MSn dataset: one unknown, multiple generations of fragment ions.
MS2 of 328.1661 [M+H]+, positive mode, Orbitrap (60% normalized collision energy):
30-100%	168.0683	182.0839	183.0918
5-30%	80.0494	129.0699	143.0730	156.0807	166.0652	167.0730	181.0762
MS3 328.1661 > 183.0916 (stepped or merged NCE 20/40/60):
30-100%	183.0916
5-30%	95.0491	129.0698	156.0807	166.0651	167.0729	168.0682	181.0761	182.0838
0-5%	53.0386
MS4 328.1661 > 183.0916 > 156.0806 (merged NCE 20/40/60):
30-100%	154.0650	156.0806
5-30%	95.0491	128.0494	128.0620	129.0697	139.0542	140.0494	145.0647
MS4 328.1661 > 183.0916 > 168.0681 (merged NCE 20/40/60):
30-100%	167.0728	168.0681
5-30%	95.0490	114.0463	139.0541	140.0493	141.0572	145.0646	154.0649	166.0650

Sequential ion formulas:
C18H22N3O3+ -(C6H11NO3)-> C12H11N2+ -(CHN)-> C11H10N+
C18H22N3O3+ -(C6H11NO3)-> C12H11N2+ -(CH3)-> C11H8N2+
1. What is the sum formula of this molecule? C18H21N3O3
2. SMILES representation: C(=O)(NCC1COCCO1)c1cnn(-c2ccccc2)c1C1CC1
